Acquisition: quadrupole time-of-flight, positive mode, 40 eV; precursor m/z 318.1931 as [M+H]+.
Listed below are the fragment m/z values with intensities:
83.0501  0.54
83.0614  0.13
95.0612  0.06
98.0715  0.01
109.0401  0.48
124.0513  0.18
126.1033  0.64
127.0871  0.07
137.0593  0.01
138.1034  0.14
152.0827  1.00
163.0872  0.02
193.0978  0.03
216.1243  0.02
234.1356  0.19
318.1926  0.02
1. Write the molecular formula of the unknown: C16H23N5O2
2. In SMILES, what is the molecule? CCc1cc(NC(=O)c2cc(C)nn2C2CCOCC2)n(C)n1
